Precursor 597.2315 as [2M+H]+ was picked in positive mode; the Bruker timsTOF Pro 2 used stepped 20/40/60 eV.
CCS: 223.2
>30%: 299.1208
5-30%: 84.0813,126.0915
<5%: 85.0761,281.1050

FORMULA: C14H16F2N2O3
GROUPS: amide, phenol, benzene ring, pyrrolidine, aryl fluoride
SMILES: CC(=O)N1CCC(C)(C(=O)Nc2cc(F)cc(F)c2O)C1
NAME: 1-acetyl-N-(3,5-difluoro-2-hydroxyphenyl)-3-methylpyrrolidine-3-carboxamide
